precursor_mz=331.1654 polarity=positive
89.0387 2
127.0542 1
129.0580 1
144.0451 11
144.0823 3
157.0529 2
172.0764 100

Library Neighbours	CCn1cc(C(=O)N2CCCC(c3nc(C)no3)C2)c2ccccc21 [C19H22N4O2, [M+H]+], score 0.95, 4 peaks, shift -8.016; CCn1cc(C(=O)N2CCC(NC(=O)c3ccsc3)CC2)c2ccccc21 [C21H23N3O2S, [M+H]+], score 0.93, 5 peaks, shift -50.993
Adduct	[M+H]+
Formula	C18H22N2O4
Precursor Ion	C18H23N2O4+
Fragments	172.0764 C11H10NO+; 144.0451 C9H6NO+
Name	2-[4-(1-ethyl-1H-indole-3-amido)oxan-4-yl]acetic acid
Smiles	CCn1cc(C(=O)NC2(CC(=O)O)CCOCC2)c2ccccc21
Instrument	Bruker timsTOF Pro 2
Collision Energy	40 eV
Ccs	255.5
